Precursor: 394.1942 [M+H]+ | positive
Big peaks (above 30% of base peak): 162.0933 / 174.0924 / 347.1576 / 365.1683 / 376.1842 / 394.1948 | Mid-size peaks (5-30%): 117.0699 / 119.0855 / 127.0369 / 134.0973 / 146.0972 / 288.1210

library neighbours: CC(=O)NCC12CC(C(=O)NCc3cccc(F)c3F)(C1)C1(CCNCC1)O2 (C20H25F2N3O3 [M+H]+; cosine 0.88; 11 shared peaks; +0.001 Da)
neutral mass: 393.1864
candidate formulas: C21H29FNO3P (0.0 ppm), C20H25F2N3O3 (+1.3 ppm), C20H28FN3O2S (-4.3 ppm), C14H30ClF2N3O5 (+6.9 ppm); 80 CHNOPSFCl formulas within 10 ppm
formula: C20H25F2N3O3
precursor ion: C20H26F2N3O3+
groups: amide; secondary amine; benzene ring; piperidine; aryl fluoride
smiles: CC(=O)NCC12CC(C(=O)NCc3cc(F)cc(F)c3)(C1)C1(CCNCC1)O2
instrument: Bruker timsTOF Pro 2
collision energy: stepped 20/40/60 eV
ccs: 196.1
